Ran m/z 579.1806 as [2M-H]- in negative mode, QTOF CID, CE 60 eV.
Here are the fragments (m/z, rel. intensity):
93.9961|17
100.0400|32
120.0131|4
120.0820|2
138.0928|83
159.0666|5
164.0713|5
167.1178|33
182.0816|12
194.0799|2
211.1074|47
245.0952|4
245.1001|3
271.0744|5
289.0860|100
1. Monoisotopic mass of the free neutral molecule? 290.0936
2. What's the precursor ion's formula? C22H35N4O10S2-
3. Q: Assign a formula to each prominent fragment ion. 289.0860 C11H17N2O5S-, 211.1074 C10H15N2O3-, 182.0816 C9H12NO3-, 167.1178 C9H15N2O-, 164.0713 C9H10NO2-, 138.0928 C8H12NO-, 100.0400 C4H6NO2-, 93.9961 CH4NO2S-
4. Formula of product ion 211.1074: C10H15N2O3-
5. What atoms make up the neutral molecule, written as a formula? C11H18N2O5S
6. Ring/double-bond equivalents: 4
7. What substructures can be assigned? carboxylic acid, amide, sulfonamide, piperidine
8. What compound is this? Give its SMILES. CS(=O)(=O)N1CCCC(C(=O)NC2(C(=O)O)CC2)C1
